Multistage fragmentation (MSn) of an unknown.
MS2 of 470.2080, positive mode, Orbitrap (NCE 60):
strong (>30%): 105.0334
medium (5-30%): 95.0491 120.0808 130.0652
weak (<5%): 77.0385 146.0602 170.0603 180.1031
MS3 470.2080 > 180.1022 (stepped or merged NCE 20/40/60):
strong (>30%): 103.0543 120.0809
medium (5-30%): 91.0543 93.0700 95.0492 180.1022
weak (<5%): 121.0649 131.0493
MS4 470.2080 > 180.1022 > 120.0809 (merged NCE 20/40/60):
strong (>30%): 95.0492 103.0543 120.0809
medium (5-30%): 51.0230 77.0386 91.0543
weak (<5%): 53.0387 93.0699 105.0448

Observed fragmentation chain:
C28H28N3O4+ -(C18H14N2O2)-> C10H14NO2+ -(C2H4O2)-> C8H10N+
{"adduct": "[M+H]+", "formula": "C28H27N3O4", "smiles": "C(=O)(NC(Cc1c[nH]c2ccccc12)C(=O)NC(Cc1ccccc1)C(=O)OC)c1ccccc1"}
